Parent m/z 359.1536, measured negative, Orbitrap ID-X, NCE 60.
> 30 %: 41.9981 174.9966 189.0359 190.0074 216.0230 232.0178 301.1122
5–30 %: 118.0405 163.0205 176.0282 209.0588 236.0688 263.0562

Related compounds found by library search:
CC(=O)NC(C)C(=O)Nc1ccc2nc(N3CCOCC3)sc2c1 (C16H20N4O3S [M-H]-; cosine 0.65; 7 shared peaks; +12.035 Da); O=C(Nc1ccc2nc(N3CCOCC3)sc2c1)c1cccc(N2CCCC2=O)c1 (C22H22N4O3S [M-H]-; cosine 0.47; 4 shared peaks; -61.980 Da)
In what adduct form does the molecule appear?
[M-H]-
Which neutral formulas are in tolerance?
C10H28N6O4S2 (-1.3 ppm), C18H21FN4O3 (+3.1 ppm), C18H24N4O2S (-3.1 ppm), C12H23F3N4O5 (-3.3 ppm), C16H23F3N4S (+3.7 ppm); 38 CHNOPSFCl formulas within 5 ppm
MolecularFormula:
C18H24N4O2S
What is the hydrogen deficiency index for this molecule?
9
Substructure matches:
amide, primary amine, benzene ring, morpholine, thiazole
What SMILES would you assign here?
NC1CCCC(C(=O)Nc2ccc3nc(N4CCOCC4)sc3c2)C1
